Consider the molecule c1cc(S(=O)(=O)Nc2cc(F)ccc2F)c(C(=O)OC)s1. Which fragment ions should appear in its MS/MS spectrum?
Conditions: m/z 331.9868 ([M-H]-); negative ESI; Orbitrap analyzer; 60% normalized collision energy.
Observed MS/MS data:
65.0031 9
82.9960 9 C4H3S-
87.0114 20 C6HN-
97.9832 35 C4H2OS-
107.0178 22
127.0241 100
128.0320 11 C6H4F2N-
168.9995 19
189.0057 13
190.0136 9
208.0043 34
235.9993 48
